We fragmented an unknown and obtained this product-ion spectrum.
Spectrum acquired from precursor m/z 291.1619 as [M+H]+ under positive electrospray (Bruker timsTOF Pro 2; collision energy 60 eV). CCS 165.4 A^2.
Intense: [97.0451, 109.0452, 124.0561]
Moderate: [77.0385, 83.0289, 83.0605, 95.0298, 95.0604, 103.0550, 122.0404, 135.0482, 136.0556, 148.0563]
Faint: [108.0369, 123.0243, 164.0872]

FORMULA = C15H19FN4O
GROUPS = amide, secondary amine, benzene ring, pyrazole, aryl fluoride
SMILES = Cc1cnn(CC(C)NC(C(N)=O)c2ccc(F)cc2)c1
